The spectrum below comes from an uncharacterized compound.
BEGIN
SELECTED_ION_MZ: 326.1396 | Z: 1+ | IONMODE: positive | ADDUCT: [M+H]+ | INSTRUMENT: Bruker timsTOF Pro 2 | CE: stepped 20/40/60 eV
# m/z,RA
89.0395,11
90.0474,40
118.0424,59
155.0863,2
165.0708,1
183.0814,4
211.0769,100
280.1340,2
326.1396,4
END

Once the [M+H]+ adduct is accounted for, M = 326.1396 - 1.0073 = 325.1323 Da.
Got 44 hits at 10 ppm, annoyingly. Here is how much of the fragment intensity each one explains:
C12H19N7O2S +0.7 ppm, 100%
C19H19NO4 +2.8 ppm, 100%
C17H16FN5O -4.8 ppm, 100%
C12H16FN7O3 +7.6 ppm, 100%
Equal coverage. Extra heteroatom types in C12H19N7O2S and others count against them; C19H19NO4 stands (+2.8 ppm, RDBE 11).
Peak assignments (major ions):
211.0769 C14H11O2+, loss of C5H9NO2
183.0814 C13H11O+, loss of C6H9NO3
118.0424 C8H6O+, loss of C11H14NO3
90.0474 C7H6+, loss of C12H14NO4
89.0395 C7H5+, loss of C12H15NO4
Substructures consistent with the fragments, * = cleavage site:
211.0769 *C(=O)c1ccc(COc2ccccc2)cc1
183.0814 *c1ccc(COc2ccccc2)cc1
118.0424 *Cc1ccc(C(*)=O)cc1
90.0474 *Cc1ccc(*)cc1
Here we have 1-[4-(phenoxymethyl)benzoyl]pyrrolidine-2-carboxylic acid, C19H19NO4, whose SMILES is O=C(O)C1CCCN1C(=O)c1ccc(COc2ccccc2)cc1.
